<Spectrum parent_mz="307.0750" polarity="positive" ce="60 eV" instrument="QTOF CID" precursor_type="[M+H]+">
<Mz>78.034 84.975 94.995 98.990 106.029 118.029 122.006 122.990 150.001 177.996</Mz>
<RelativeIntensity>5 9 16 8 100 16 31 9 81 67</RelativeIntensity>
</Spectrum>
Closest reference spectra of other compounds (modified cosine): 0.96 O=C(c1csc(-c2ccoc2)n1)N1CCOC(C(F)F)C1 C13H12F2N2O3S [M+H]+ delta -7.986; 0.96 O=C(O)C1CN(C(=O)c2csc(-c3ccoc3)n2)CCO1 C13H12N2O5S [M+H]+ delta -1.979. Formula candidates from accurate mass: C14H14N2O4S (+1.0 ppm), C10H21F2O2PS2 (-3.7 ppm), C15H7FN6O (+3.9 ppm), C15H15O5P (+6.6 ppm), C12H13F3N2O2S (+9.0 ppm); 71 CHNOPSFCl formulas within 10 ppm. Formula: C14H14N2O4S. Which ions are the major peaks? 177.996 C8H4NO2S+, 150.001 C7H4NOS+, 122.006 C6H4NS+, 118.029 C7H4NO+, 78.034 C5H4N+. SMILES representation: O=C(O)C1CCCN(C(=O)c2csc(-c3ccoc3)n2)C1.
